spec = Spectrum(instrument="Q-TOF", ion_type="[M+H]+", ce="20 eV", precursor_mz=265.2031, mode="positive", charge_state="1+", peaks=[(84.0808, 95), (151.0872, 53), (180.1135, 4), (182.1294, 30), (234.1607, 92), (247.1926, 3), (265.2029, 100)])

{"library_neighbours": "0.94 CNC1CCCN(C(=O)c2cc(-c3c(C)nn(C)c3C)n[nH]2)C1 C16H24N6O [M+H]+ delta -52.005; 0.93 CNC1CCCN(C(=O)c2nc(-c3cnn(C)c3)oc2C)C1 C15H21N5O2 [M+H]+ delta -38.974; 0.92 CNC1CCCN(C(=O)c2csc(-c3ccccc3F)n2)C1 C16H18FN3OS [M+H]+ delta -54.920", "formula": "C14H24N4O", "fragments": "234.1607 C13H20N3O+, 151.0872 C8H11N2O+, 84.0808 C5H10N+", "smiles": "CNC1CCCN(C(=O)c2cc(C(C)C)n(C)n2)C1"}
